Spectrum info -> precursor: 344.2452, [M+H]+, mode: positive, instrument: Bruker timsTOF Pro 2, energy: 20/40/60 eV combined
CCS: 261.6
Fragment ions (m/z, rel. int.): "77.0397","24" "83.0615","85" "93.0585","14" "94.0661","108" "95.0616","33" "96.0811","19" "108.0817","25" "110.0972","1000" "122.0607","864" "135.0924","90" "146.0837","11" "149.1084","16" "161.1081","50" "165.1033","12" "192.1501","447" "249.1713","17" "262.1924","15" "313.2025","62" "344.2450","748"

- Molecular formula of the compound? C19H29N5O
- Proposed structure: C1(c2cncn2C)C(CN(C)C(=O)c2c(C)ccn2C)CCCN1C
